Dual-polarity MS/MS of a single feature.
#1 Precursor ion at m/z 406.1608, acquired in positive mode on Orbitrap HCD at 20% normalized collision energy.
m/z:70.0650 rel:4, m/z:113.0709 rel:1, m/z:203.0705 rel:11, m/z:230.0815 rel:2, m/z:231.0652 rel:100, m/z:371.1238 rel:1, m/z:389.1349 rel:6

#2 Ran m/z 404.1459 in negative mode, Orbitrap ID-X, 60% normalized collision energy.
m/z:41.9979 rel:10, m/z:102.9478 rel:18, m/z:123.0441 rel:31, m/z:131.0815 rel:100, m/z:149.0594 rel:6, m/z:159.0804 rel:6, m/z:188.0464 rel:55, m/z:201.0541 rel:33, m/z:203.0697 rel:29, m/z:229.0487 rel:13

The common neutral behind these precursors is 405.1535 from 406.1608 as [M+H]+; 405.1532 from 404.1459 as [M-H]-.
Question: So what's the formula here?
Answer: C19H23N3O7
Question: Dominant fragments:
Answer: from the [M+H]+ precursor, 389.1349 C19H21N2O7+, 231.0652 C13H11O4+, 203.0705 C12H11O3+, 70.0650 C4H8N+
Question: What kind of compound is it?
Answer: Amino acids, peptides, and analogues
Question: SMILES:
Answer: Cc1cc(O)c2c(C)c(CC(=O)NC(CCCNC(N)=O)C(=O)O)c(=O)oc2c1
Question: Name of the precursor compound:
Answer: EiM07-28518
